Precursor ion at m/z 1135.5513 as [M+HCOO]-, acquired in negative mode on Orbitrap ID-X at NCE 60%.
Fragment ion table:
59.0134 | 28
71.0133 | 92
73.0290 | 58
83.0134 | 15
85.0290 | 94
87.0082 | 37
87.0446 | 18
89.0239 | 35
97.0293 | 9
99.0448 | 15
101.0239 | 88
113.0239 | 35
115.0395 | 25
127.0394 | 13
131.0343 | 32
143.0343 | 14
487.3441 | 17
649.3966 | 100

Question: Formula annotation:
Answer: C53H86O23
Question: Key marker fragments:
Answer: 113.0239 = hexuronic-acid or hexose ring fragment; 59.0134 = acetate or sugar cross-ring ion
Question: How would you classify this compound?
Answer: Lipids and lipid-like molecules / Prenol lipids
Question: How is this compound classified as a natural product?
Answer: Terpenoids > Triterpenoids > Oleanane triterpenoids
Question: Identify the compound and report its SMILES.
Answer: CC1OC(OC2C(OC(=O)C34CCC(C)(C)CC3C3=CCC5C6(C)CC(O)C(OC7OC(CO)C(O)C(O)C7O)C(C)(CO)C6CCC5(C)C3(C)CC4)OC(CO)C(O)C2O)C(O)C(O)C1OC1OCC(O)C(O)C1O
Question: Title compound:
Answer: Polygalasaponin F
